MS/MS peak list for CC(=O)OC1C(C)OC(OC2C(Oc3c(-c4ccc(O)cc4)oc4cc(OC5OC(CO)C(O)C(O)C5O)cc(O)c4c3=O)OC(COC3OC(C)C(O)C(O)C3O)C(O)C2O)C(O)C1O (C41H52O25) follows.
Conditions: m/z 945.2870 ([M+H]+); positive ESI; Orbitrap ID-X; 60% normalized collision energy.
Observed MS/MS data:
MAJOR, above 30% of base peak	287.0557
MODERATE, 5-30%	69.0332 [C4H5O+], 71.0489 [C4H7O+], 83.0489 [C5H7O+], 85.0281 [C4H5O2+], 111.0438 [C6H7O2+], 153.0181 [C7H5O4+]
MINOR, below 5%	121.0282 [C7H5O2+]
